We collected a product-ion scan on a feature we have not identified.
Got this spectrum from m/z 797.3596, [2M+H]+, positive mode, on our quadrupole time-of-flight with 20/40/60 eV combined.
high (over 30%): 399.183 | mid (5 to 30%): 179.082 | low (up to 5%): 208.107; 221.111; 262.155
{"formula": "C21H23FN4O3", "smiles": "[nH]1nc(C(=O)N2CCC(Oc3ccc(C#N)cc3F)CC2)c2c1C(C)OC(C)C2"}
